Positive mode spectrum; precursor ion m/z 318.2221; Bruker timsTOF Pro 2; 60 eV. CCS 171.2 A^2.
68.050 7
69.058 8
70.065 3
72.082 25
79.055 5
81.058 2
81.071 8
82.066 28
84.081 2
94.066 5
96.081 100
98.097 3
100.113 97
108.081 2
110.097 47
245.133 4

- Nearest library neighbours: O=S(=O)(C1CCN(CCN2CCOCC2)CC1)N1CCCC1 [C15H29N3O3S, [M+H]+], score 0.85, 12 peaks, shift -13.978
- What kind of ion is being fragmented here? [M+H]+
- So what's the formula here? C15H31N3O2S
- Annotate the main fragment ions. 110.097 C7H12N+, 100.113 C6H14N+, 96.081 C6H10N+, 82.066 C5H8N+, 72.082 C4H10N+
- What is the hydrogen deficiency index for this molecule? 2
- Functional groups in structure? tertiary amine; sulfonamide; piperidine; pyrrolidine
- Propose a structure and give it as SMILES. CCN(CC)CCN1CCC(S(=O)(=O)N2CCCC2)CC1
- Name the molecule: diethyl({2-[4-(pyrrolidine-1-sulfonyl)piperidin-1-yl]ethyl})amine
